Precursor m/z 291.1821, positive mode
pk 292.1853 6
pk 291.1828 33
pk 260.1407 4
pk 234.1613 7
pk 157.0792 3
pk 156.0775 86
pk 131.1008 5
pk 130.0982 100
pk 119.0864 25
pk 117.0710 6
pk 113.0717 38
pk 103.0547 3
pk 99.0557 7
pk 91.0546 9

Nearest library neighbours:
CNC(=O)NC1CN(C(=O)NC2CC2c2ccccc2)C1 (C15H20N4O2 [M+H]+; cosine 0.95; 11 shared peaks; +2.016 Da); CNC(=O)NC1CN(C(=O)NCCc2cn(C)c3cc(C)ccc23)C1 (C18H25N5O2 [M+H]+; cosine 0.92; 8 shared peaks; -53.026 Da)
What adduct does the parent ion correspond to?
[M+H]+
Write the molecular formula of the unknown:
C15H22N4O2
Which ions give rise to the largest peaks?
234.1613 C13H20N3O+, 156.0775 C6H10N3O2+, 130.0982 C5H12N3O+, 119.0864 C9H11+, 117.0710 C9H9+, 113.0717 C5H9N2O+, 99.0557 C4H7N2O+, 91.0546 C7H7+
Which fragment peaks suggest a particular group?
91.0546 = benzyl/tropylium
Compound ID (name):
3-[(methylcarbamoyl)amino]-N-[2-(3-methylphenyl)ethyl]azetidine-1-carboxamide
Putative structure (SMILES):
CNC(=O)NC1CN(C(=O)NCCc2cccc(C)c2)C1
Instrument:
Bruker timsTOF Pro 2
Which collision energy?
stepped 20/40/60 eV
CCS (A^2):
166.9
